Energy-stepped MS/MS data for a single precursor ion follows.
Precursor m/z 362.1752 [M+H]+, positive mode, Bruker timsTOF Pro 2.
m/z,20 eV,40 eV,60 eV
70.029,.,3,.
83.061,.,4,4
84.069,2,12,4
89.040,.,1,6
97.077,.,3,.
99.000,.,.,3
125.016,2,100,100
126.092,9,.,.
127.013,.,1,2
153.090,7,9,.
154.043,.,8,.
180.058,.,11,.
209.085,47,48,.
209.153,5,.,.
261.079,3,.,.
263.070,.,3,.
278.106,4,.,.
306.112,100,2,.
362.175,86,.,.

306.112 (C14H17ClN5O+) dominates at low energy and 125.016 (C7H6Cl+) at high energy.
{"fragments": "306.112 C14H17ClN5O+, 209.085 C11H14ClN2+, 180.058 C10H11ClN+, 125.016 C7H6Cl+, 84.069 C4H8N2+", "formula": "C18H24ClN5O", "smiles": "CC(C)(C)n1cc(C(=O)N2CCN(Cc3cccc(Cl)c3)CC2)nn1", "name": "1-(1-tert-butyl-1H-1,2,3-triazole-4-carbonyl)-4-[(3-chlorophenyl)methyl]piperazine"}
